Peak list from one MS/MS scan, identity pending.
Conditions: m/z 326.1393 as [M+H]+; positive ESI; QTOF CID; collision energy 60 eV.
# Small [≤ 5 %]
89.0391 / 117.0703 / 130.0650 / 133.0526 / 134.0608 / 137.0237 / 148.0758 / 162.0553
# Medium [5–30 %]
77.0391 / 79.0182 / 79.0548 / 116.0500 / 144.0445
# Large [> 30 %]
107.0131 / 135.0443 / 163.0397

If [M+H]+ is correct, the neutral compound is 326.1393 - 1.0073 = 325.1320 Da.
Even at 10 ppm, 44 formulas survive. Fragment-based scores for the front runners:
C16H20FNO5 -1.6 ppm, 100%
C19H19NO4 +1.9 ppm, 100%
C14H20ClN5O2 +4.5 ppm, 100%
Tie-break: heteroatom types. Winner C19H19NO4 (+1.9 ppm, RDBE 11); runner-up C16H20FNO5 needs more element kinds.
Subformula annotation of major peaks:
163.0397 C9H7O3+, loss of C10H13NO
135.0443 C8H7O2+, loss of C11H13NO2
107.0131 C6H3O2+, loss of C13H17NO2
79.0548 C6H7+, loss of C13H13NO4
77.0391 C6H5+, loss of C13H15NO4; phenyl
Observed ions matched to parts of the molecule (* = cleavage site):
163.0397 *C(=O)c1ccc2c(c1)OCCO2
135.0443 *c1ccc2c(c1)OCCO2
Compound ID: 1-(2,3-dihydro-1,4-benzodioxine-6-carbonyl)-4-methyl-1,2,3,4-tetrahydroquinolin-8-ol; molecular formula C19H19NO4; SMILES CC1CCN(C(=O)c2ccc3c(c2)OCCO3)c2c(O)cccc21
